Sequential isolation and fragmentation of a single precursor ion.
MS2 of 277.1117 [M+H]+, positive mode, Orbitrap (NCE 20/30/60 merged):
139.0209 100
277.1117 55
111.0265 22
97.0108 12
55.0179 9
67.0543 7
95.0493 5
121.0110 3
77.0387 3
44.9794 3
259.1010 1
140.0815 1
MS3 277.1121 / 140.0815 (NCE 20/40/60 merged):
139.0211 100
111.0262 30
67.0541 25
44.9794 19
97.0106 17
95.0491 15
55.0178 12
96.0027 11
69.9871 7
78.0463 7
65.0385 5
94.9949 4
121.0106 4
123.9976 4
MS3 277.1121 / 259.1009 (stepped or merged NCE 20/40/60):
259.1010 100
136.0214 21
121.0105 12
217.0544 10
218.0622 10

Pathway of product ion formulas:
C13H17N4OS+, minus H2O gives C13H15N4S+
Proposed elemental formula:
C13H16N4OS
Proposed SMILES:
CCc1ccsc1C(=O)Nc1nnc(C)n1C1CC1
